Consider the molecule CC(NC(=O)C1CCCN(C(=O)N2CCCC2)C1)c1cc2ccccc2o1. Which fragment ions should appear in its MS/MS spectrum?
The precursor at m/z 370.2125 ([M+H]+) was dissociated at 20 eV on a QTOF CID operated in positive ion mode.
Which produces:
145.065/100[C10H9O+] 209.129/99[C11H17N2O2+] 370.213/89[C21H28N3O3+] 226.156/42[C11H20N3O2+] 155.082/5[C7H11N2O2+] 299.139/3[C17H19N2O3+]
CCS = 197.0
